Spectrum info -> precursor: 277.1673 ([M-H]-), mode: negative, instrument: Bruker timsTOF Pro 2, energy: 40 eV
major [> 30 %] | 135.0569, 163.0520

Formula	C14H22N4O2
Fragments	163.0520 C8H7N2O2-, 135.0569 C7H7N2O-
Smiles	Cc1nc(C)c(CC(=O)N2CC(C)NC(C)C2)c(=O)[nH]1
